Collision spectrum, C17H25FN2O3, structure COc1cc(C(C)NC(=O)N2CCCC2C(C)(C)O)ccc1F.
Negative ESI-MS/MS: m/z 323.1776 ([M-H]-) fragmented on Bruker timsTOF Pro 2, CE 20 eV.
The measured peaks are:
**>30%** 194.062,265.136,323.179
**5-30%** 112.078,128.108,166.067
**<5%** 125.041
CCS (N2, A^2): 177.6
